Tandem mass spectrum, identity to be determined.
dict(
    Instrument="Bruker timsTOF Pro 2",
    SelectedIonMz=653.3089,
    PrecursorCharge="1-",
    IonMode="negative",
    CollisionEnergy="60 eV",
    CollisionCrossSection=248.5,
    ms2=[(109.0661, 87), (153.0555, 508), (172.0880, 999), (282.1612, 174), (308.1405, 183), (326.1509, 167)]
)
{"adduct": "[2M-H]-", "formula": "C18H21N3O3", "smiles": "O=C(CC1(C(=O)O)CCCC1)Nc1cccc(Cn2cccn2)c1"}
